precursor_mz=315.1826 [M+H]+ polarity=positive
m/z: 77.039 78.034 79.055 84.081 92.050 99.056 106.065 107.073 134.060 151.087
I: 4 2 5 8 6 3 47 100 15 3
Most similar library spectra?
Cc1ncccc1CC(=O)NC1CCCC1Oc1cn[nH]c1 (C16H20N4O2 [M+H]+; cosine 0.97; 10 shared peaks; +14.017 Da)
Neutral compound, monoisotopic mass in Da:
314.1743
Which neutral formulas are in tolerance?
C15H27N2O3P (-1.9 ppm), C17H22N4O2 (+3.3 ppm), C9H27ClN8S (-4.7 ppm), C9H26N6O4S (+5.4 ppm); 27 CHNOPSFCl formulas within 10 ppm
Identify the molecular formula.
C17H22N4O2
Annotated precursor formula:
C17H23N4O2+
Can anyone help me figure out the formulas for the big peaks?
151.087 C8H11N2O+; 134.060 C8H8NO+; 107.073 C7H9N+; 106.065 C7H8N+; 99.056 C4H7N2O+; 92.050 C6H6N+; 84.081 C5H10N+; 77.039 C6H5+
Putative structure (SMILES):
Cc1ncccc1CC(=O)NC1CCCC1Oc1cnn(C)c1
Instrument:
Bruker timsTOF Pro 2
Collision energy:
60 eV
CCS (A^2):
173.9
